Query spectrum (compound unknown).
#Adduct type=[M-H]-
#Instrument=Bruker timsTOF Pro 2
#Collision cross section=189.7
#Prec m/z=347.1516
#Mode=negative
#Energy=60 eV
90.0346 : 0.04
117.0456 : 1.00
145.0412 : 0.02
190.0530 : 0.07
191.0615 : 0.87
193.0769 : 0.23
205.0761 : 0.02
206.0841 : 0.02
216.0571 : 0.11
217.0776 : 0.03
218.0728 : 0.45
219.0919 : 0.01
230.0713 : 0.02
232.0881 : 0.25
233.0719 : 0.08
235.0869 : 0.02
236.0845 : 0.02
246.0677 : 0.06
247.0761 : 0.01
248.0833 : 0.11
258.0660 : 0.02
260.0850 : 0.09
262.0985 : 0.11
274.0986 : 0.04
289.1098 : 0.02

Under [M-H]-, neutral M equals 347.1516 + 1.0073 = 348.1589 Da.
Considering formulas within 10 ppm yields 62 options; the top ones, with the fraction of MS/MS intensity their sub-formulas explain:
C20H20N4O2 +0.7 ppm, 100%
C10H18F2N10O2 +1.9 ppm, 98%
C13H17FN10O +5.2 ppm, 98%
Note: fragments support C20H20N4O2 best. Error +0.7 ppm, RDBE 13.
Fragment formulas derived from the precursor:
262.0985 C16H12N3O-, loss of C4H7NO
260.0850 C16H10N3O-, loss of C4H9NO
248.0833 C15H10N3O-, loss of C5H9NO
232.0881 C15H10N3-, loss of C5H9NO2
218.0728 C14H8N3-, loss of C6H11NO2
216.0571 C14H6N3-, loss of C6H13NO2
193.0769 C13H9N2-, loss of C7H10N2O2
191.0615 C13H7N2-, loss of C7H12N2O2
117.0456 C7H5N2-, loss of C13H14N2O2
Fragment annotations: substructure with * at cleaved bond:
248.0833 *CN(*)C(=O)c1cccc(Nc2ccc(C#N)cc2)c1
193.0769 *c1cccc(Nc2ccc(C#N)cc2)c1
191.0615 *c1cccc(Nc2ccc(C#N)cc2)c1
117.0456 *Nc1ccc(C#N)cc1
Compound: CC1CC(=O)NCCN1C(=O)c1cccc(Nc2ccc(C#N)cc2)c1; Formula: C20H20N4O2
